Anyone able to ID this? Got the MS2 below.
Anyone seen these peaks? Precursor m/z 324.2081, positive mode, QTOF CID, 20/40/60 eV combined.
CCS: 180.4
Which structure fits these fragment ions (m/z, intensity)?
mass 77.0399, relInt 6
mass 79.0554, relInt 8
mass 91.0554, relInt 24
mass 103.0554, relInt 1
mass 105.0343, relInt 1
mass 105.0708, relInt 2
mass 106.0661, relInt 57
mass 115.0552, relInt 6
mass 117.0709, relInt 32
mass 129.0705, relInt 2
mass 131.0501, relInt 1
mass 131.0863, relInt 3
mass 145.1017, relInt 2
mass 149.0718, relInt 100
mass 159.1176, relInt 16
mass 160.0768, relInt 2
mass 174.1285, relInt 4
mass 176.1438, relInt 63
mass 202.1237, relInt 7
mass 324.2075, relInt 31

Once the [M+H]+ adduct is accounted for, M = 324.2081 - 1.0073 = 323.2008 Da.
A 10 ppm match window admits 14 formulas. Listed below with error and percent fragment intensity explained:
C17H26FN3O2 -0.3 ppm, 100%
C18H30NO2P -1.8 ppm, 70%
C20H25N3O +3.3 ppm, 100%
C17H29N3OS -7.1 ppm, 100%
C13H22FN9 +8.1 ppm, 69%
Parsimony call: C20H25N3O (+3.3 ppm, RDBE 10) beats C17H26FN3O2, which covers the fragments equally but needs more heteroatom kinds.
Annotated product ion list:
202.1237 C13H16NO+, loss of C7H10N2
176.1438 C12H18N+, loss of C8H8N2O
159.1176 C12H15+, loss of C8H11N3O
149.0718 C8H9N2O+, loss of C12H17N
117.0709 C9H9+, loss of C11H17N3O
115.0552 C9H7+, loss of C11H19N3O
106.0661 C7H8N+, loss of C13H18N2O
91.0554 C7H7+, loss of C13H19N3O; benzyl/tropylium
79.0554 C6H7+, loss of C14H19N3O
Substructure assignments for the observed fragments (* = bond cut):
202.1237 *C(=O)N1CC(C)(C)CC1c1ccccc1
176.1438 *N1CC(C)(C)CC1c1ccccc1
159.1176 *CC(C)(C)CC(*)c1ccccc1
149.0718 *C(=O)NCc1cccc(C)n1
The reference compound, Cc1cccc(CNC(=O)N2CC(C)(C)CC2c2ccccc2)n1, has the formula C20H25N3O.
The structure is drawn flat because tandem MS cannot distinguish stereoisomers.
